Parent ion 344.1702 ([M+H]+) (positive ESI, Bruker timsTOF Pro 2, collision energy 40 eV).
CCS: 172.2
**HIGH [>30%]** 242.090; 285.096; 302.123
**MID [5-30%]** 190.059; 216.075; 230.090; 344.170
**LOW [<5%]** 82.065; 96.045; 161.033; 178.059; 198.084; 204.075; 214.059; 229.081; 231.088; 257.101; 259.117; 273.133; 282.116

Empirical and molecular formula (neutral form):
C15H20F3N5O
Give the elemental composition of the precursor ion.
C15H21F3N5O+
Observed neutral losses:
C3H6 (propene) to 302.123
Unsaturation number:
7
Suggested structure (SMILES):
Cc1nc(N2CCC3C(C2)NC(=O)N3C(C)C)cc(C(F)(F)F)n1
